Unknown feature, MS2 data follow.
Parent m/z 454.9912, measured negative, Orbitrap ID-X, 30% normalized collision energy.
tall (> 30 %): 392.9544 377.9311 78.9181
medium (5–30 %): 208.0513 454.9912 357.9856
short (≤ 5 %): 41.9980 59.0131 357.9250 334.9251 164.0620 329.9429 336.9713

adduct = [M-H]-
formula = C17H15BrClFN4O3
groups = amide, alcohol, aniline nitrogen, benzene ring, imidazole, aryl fluoride, aryl chloride
smiles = Cn1cnc2c(F)c(Nc3ccc(Br)cc3Cl)c(C(=O)NOCCO)cc21
name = Selumetinib
